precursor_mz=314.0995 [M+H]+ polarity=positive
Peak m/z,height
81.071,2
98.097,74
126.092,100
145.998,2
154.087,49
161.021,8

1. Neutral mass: 313.0919
2. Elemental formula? C13H19N3O2S2
3. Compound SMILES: CSc1sc(NC(=O)CN2CCCCCC2=O)nc1C
4. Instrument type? Bruker timsTOF Pro 2
5. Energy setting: 40 eV
6. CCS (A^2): 173.2
